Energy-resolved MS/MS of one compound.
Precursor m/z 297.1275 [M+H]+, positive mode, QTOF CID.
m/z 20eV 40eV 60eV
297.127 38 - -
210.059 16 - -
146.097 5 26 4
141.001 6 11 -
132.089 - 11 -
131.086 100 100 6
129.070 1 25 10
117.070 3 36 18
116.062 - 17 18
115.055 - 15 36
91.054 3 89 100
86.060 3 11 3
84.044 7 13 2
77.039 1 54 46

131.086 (C10H11+) is most intense at low collision energy but is overtaken by 91.054 (C7H7+) at high collision energy.
Top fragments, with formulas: 210.059 C10H12NO2S+; 146.097 C10H12N+; 131.086 C10H11+; 129.070 C10H9+; 117.070 C9H9+; 116.062 C9H8+; 115.055 C9H7+; 91.054 C7H7+
What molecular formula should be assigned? C14H20N2O3S
State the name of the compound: 4-[(2-phenylpyrrolidin-1-yl)sulfonyl]morpholine
Canonical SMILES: O=S(=O)(N1CCOCC1)N1CCCC1c1ccccc1
